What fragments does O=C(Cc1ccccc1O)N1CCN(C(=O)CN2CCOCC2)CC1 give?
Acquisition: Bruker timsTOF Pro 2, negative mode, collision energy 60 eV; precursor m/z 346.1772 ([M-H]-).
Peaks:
small peaks (up to 5%): 107.0528. mid-size peaks (5 to 30%): 77.0397 [C6H5-], 105.0341 [C7H5O-]. big peaks (over 30%): 133.0300 [C8H5O2-].
